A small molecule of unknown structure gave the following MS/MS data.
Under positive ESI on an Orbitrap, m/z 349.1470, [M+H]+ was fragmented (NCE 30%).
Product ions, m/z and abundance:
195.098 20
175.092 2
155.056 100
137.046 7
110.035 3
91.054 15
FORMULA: C17H18F2N4O2
SMILES: O=C(NO)c1cnc(NC2(c3ccccc3)CCC(F)(F)CC2)nc1
